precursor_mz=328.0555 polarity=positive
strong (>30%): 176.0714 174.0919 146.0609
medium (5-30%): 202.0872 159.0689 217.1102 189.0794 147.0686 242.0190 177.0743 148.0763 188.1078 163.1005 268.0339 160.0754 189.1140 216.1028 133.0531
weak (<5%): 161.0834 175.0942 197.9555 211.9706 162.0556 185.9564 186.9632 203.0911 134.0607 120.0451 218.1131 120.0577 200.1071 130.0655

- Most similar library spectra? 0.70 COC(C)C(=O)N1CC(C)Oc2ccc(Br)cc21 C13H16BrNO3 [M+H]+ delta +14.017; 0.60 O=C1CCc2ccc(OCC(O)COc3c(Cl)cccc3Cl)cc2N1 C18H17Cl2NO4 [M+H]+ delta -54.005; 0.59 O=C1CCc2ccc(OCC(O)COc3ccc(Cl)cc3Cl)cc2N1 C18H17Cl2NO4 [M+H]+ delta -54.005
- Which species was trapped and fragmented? [M+H]+
- Neutral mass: 327.0470
- Assigned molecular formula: C14H18BrNO3
- Translate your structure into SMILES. COC(C)C(=O)N1CC(C)(C)Oc2cc(Br)ccc21
- Which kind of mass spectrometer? Bruker timsTOF Pro 2
- CE: 40 eV
- Collision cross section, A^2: 164.9
